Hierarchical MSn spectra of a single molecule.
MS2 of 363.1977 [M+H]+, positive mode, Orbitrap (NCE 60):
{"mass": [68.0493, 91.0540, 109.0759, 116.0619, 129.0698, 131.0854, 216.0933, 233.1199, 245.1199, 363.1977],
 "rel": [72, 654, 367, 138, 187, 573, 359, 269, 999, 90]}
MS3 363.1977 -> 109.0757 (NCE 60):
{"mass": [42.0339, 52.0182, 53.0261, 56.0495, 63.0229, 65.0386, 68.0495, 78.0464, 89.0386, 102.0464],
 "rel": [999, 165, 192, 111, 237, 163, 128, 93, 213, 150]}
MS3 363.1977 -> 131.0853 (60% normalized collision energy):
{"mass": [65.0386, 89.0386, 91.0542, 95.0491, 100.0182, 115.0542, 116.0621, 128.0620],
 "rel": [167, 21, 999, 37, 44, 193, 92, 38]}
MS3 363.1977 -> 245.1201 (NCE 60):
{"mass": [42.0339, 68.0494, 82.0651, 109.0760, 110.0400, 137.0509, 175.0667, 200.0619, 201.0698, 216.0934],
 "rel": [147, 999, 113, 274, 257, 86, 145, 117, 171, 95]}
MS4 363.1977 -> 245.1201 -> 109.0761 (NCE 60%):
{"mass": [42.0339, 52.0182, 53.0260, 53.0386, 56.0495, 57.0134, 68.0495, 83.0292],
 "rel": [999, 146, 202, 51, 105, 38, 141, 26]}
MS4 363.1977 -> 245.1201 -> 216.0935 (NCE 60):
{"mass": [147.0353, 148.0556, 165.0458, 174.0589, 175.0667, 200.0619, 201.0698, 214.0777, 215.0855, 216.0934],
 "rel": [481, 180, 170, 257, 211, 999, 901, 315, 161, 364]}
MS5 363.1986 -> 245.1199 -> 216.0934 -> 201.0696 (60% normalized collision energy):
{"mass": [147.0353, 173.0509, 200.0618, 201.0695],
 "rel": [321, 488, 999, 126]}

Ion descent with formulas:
C22H24FN4+ -(C16H15FN2)-> C6H9N2+
C22H24FN4+ -(C12H13FN4)-> C10H11+
C22H24FN4+ -(C9H10)-> C13H14FN4+ -(C7H5FN2)-> C6H9N2+
C22H24FN4+ -(C9H10)-> C13H14FN4+ -(CH3N)-> C12H11FN3+ -(CH3)-> C11H8FN3+
1. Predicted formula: C22H23FN4
2. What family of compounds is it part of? Tetrahydroisoquinolines
3. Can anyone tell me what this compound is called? Revaprazan
4. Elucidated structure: c1ccc2c(c1)CCN(c1nc(Nc3ccc(F)cc3)nc(C)c1C)C2C
